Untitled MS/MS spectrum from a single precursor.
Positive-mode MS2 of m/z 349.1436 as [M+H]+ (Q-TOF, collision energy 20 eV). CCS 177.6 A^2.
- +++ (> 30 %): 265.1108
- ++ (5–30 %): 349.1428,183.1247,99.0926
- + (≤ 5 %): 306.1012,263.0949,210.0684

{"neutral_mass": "348.1353", "precursor_ion": "C17H22ClN4O2+", "formula": "C17H21ClN4O2", "smiles": "Cc1nc(CN2CCN(C(=O)CCc3ccc(Cl)cc3)CC2)no1"}
